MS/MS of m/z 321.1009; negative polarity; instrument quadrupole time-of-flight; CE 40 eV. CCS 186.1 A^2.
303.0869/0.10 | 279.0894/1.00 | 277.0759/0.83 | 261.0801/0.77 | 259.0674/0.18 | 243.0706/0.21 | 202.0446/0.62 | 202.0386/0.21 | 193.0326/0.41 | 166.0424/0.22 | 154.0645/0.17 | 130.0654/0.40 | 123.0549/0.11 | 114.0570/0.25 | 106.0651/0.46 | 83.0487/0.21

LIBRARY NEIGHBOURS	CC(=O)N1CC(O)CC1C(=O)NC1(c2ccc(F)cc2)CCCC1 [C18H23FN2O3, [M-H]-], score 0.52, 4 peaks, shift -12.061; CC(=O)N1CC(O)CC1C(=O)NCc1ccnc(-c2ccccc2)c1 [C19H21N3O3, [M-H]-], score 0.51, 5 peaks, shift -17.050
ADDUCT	[M-H]-
NEUTRAL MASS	322.1084
CANDIDATE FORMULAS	C16H19ClN2O3 (-0.8 ppm), C10H22F3N2O2PS (-3.1 ppm), C11H15N8O2P (+8.1 ppm), C14H16ClFN6 (-8.5 ppm); 61 CHNOPSFCl formulas within 10 ppm
FORMULA	C16H19ClN2O3
GROUPS	amide; alcohol; benzene ring; pyrrolidine; aryl chloride
SMILES	C1(NC(=O)C2CC(O)CN2C(C)=O)(c2cccc(Cl)c2)CC1
NAME	(2R,4R)-1-acetyl-N-[1-(3-chlorophenyl)cyclopropyl]-4-hydroxypyrrolidine-2-carboxamide
